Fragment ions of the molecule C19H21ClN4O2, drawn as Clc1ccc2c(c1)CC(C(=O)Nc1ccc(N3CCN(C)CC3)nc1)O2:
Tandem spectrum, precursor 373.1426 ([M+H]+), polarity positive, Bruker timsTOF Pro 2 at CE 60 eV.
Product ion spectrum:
<peaks>
93.045   11,
108.068   10,
119.024   18,
125.016   9,
134.072   8,
135.079   23,
136.087   43,
160.087   9,
162.067   100,
188.082   8,
288.090   31
</peaks>
CCS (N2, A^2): 199.6
